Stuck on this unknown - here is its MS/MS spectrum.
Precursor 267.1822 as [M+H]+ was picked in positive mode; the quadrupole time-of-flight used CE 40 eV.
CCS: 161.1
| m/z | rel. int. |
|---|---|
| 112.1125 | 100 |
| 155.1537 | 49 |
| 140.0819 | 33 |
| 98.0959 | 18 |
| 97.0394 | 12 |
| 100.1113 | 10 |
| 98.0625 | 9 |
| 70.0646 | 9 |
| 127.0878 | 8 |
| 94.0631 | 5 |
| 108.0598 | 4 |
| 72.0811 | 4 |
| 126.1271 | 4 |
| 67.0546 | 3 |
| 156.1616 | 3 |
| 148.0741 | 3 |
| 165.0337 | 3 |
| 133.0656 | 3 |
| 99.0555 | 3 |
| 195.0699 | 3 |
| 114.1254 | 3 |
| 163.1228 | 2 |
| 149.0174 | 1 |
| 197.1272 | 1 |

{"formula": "C13H22N4O2", "smiles": "Cc1nnc(CN2CCCNC(=O)C2CC(C)C)o1"}
